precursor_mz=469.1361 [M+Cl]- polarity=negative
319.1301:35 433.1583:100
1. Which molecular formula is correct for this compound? C23H20F2N6O
2. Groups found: amide, aniline nitrogen, benzene ring, pyrazole, aryl fluoride
3. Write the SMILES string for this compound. Cc1nn(-c2ccc(Nc3ccc(NC(=O)c4c(F)cccc4F)cc3)nn2)c(C)c1C
4. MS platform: Orbitrap ID-X
5. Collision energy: 15% (normalized)
